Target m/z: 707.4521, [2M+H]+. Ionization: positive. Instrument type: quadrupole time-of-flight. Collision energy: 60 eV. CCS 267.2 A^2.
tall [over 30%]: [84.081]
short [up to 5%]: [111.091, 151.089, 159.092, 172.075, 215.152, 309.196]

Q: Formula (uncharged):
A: C20H27N5O
Q: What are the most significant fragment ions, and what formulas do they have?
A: 84.081 C5H10N+
Q: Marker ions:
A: 84.081 = tetrahydropyridinium (piperidine type)
Q: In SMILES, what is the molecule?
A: CC(C)(C)C1CN(C(=O)c2cn(C3CCCNC3)nn2)c2ccccc21
Q: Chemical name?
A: 3-tert-butyl-1-[1-(piperidin-3-yl)-1H-1,2,3-triazole-4-carbonyl]-2,3-dihydro-1H-indole
